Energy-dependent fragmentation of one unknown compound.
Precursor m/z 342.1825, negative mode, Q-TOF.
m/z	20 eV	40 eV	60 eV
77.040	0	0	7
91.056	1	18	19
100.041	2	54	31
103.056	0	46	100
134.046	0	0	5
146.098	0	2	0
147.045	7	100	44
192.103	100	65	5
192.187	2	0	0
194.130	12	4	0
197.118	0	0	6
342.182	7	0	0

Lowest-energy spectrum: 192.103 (C11H14NO2-) on top. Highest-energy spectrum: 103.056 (C8H7-) on top.
Question: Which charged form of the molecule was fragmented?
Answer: [M-H]-
Question: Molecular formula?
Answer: C19H25N3O3
Question: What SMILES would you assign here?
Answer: O=C(O)C(Cc1ccccc1)N(CC)C(=O)Cc1c(C)nn(C)c1C
